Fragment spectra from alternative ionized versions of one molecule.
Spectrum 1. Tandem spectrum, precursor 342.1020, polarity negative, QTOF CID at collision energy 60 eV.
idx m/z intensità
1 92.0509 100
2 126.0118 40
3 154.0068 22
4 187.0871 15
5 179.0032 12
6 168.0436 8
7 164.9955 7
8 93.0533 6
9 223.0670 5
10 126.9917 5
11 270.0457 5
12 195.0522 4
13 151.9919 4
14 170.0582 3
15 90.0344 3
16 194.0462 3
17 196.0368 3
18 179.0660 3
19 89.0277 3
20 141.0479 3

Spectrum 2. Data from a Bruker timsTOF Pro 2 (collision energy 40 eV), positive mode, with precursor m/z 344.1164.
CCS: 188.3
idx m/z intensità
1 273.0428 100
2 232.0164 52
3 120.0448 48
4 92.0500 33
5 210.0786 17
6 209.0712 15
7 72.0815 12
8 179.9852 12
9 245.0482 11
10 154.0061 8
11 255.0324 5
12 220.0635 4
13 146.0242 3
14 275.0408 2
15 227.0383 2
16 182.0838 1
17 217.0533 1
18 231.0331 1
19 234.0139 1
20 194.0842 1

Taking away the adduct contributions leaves 343.1093 from 342.1020 as [M-H]-, 343.1091 from 344.1164 as [M+H]+.
Composition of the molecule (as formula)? C18H18ClN3O2. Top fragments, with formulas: from the [M+H]+ precursor, 273.0428 C14H10ClN2O2+; 232.0164 C12H7ClNO2+; 209.0712 C13H9N2O+; 120.0448 C7H6NO+; 92.0500 C6H6N+. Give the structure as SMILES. C1CCCN1C(=O)c1ccc(Cl)cc1NC(=O)c1cccnc1C. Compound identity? N-[5-chloro-2-(pyrrolidine-1-carbonyl)phenyl]-2-methylpyridine-3-carboxamide.
